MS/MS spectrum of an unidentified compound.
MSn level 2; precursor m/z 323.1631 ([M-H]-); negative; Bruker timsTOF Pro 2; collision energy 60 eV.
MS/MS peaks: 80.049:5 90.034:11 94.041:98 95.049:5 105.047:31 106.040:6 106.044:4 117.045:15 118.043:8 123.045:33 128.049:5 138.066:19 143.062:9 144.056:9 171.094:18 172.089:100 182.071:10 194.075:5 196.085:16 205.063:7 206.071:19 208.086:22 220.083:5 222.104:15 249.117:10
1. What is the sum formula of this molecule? C17H20N6O
2. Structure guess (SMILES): COC1CN(c2nc3c(cc2C#N)CCCC3)CC1c1c[nH]nn1
